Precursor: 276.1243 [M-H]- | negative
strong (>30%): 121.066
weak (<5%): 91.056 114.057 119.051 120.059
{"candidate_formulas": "C15H19NO4 (+0.6 ppm), C8H16F5N5 (-3.6 ppm), C16H15N5 (-4.2 ppm), C9H20N5O3P (+4.3 ppm), C6H18F3N7S (+7.0 ppm); 15 CHNOPSFCl formulas within 10 ppm", "formula": "C15H19NO4", "smiles": "Cc1ccc(OCC(=O)NC2(C(=O)O)CCC2)c(C)c1", "name": "1-[2-(2,4-dimethylphenoxy)acetamido]cyclobutane-1-carboxylic acid", "instrument": "Bruker timsTOF Pro 2", "collision_energy": "60 eV", "ccs": "172.3"}
